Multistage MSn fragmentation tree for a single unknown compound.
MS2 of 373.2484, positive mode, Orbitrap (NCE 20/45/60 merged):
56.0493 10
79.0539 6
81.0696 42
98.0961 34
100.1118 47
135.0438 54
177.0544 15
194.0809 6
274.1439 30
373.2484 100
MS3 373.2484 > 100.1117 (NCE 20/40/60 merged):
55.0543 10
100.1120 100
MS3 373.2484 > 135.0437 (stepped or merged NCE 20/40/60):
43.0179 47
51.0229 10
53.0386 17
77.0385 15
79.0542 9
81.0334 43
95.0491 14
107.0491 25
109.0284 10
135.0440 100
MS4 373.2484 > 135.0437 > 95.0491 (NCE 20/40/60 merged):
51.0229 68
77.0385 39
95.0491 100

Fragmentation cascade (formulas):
C22H33N2O3+ -(C16H19NO3)-> C6H14N+
C22H33N2O3+ -(C14H26N2O)-> C8H7O2+ -(C2O)-> C6H7O+
Q: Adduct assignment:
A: [M+H]+
Q: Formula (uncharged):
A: C22H32N2O3
Q: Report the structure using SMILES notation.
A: CC1CCN(C2CCC(NC(=O)CC3COc4ccccc4O3)CC2)CC1
